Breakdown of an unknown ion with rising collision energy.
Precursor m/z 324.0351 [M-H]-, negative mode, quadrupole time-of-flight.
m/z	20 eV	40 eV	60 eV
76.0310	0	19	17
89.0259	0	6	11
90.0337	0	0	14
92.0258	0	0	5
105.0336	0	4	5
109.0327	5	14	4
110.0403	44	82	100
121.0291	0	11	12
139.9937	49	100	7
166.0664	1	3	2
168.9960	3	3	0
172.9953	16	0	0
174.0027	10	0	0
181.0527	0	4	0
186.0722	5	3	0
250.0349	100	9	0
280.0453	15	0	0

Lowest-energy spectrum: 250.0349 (C12H9FNO2S-) on top. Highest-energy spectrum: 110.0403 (C6H5FN-) on top.
1. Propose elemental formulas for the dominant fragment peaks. 280.0453 C13H11FNO3S-; 250.0349 C12H9FNO2S-; 172.9953 C6H4FNO2S-; 139.9937 C6H4O2S-; 121.0291 C7H5O2-; 110.0403 C6H5FN-; 90.0337 C6H4N-; 76.0310 C6H4-
2. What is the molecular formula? C14H12FNO5S
3. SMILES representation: COc1ccc(S(=O)(=O)Nc2ccccc2F)cc1C(=O)O
